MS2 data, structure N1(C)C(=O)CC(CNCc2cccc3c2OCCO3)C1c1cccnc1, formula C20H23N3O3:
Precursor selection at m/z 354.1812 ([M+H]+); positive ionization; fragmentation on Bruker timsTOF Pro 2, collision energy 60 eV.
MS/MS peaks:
mz:77.040 | abundance:30; mz:91.052 | abundance:11; mz:91.055 | abundance:18; mz:93.069 | abundance:21; mz:103.056 | abundance:32; mz:105.034 | abundance:25; mz:121.065 | abundance:15; mz:149.059 | abundance:100
CCS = 185.1
